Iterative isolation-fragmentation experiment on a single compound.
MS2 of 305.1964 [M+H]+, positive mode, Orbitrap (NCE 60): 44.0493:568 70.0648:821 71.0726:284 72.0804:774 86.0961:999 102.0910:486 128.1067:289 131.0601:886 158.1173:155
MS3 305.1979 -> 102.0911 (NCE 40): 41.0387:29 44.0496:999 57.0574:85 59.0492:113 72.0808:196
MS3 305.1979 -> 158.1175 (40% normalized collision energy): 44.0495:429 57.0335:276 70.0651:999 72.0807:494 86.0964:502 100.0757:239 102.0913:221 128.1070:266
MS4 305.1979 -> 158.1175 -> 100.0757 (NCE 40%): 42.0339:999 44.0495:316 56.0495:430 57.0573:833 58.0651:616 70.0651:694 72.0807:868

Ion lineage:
C16H25N4O2+ -(C11H13N3O)-> C5H12NO+
C16H25N4O2+ -(C8H9N3)-> C8H16NO2+ -(C3H6O)-> C5H10NO+
Chemical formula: C16H24N4O2. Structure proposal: CC1COCC(CO)(CNCc2cccc3[nH]ncc23)N1C.
